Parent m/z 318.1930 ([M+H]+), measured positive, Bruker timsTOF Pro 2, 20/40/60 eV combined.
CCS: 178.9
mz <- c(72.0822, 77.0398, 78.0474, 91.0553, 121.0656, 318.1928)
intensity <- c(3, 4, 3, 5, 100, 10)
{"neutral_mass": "317.1852", "formula": "C16H23N5O2", "rdbe": "8", "smiles": "COc1ccc(CNC(=O)Nc2ccn(CCN(C)C)n2)cc1"}
